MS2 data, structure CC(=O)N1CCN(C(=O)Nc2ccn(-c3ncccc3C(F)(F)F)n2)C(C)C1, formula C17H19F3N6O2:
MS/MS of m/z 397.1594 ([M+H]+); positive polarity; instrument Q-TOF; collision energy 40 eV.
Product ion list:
mz,intensity,formula
86.0612,5,C4H8NO+
101.1083,15,C5H13N2+
126.0921,10,C7H12NO+
127.0878,91,C6H11N2O+
143.1186,5,C7H15N2O+
169.0980,4,C8H13N2O2+
235.0432,100,
255.0496,21,C10H6F3N4O+
CCS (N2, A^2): 190.9
